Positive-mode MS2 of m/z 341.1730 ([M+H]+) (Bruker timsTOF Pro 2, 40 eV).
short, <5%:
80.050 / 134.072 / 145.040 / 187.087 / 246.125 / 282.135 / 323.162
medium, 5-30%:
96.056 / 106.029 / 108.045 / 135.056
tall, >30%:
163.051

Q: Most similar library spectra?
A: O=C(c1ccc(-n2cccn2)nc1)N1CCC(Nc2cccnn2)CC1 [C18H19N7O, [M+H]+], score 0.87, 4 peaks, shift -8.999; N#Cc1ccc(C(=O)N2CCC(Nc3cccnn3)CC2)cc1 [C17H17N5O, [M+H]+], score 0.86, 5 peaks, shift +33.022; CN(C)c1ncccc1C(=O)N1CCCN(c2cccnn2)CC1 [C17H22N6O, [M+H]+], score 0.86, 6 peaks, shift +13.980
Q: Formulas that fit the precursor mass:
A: C12H23F3N6S (+0.1 ppm), C17H20N6O2 (+2.8 ppm), C19H26F2OS (-4.5 ppm), C16H30ClFO2S (+5.3 ppm); 49 CHNOPSFCl formulas within 10 ppm
Q: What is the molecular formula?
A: C17H20N6O2
Q: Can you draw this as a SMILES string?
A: C1CN(C(=O)c2ccc(C(=O)NC)nc2)CCC1Nc1cccnn1
